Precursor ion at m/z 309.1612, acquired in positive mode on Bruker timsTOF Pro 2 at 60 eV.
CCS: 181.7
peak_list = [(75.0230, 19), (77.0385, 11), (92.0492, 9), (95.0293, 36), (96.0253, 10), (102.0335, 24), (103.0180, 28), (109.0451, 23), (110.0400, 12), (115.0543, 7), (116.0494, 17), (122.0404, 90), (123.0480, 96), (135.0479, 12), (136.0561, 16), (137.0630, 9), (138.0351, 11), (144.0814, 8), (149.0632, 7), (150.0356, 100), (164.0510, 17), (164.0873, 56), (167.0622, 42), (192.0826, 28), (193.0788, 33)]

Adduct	[M+H]+
Formula	C16H21FN2O3
Precursor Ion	C16H22FN2O3+
Fragments	150.0356 C8H5FNO+; 123.0480 C7H6FN+; 122.0404 C7H5FN+
Diagnostic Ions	109.0451 = fluorobenzyl
Smiles	COC(=O)CC(C)NC(=O)c1ccc(N2CCCC2)c(F)c1
